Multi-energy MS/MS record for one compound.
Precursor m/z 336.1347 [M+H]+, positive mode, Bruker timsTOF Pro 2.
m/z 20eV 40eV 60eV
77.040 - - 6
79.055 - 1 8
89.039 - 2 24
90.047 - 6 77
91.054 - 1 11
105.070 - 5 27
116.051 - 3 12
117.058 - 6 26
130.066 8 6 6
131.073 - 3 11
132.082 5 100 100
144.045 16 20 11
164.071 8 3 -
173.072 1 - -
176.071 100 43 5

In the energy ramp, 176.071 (C10H10NO2+) starts as the base peak and 132.082 (C9H10N+) ends as it.
Question: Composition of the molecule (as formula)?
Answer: C19H17N3O3
Question: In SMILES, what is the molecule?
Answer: O=C(NCc1ccc(N2CCOC2=O)cc1)c1cc2ccccc2[nH]1
